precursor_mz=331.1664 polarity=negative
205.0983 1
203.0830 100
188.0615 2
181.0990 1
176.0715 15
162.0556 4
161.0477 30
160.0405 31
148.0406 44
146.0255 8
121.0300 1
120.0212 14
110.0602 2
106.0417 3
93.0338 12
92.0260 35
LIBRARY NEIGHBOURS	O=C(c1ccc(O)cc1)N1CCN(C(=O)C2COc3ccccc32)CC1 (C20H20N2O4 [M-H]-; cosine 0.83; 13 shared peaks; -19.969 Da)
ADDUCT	[M-H]-
NEUTRAL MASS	332.1736
FORMULA	C18H24N2O4
FRAGMENTS	203.0830 C11H11N2O2-, 161.0477 C9H7NO2-, 160.0405 C9H6NO2-, 148.0406 C8H6NO2-, 92.0260 C6H4O-
SMILES	COC(C)(C(=O)N1CCN(C(=O)c2ccc(O)cc2)CC1)C1CC1
NAME	2-cyclopropyl-1-[4-(4-hydroxybenzoyl)piperazin-1-yl]-2-methoxypropan-1-one
INSTRUMENT	Bruker timsTOF Pro 2
COLLISION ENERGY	60 eV
CCS	215.6
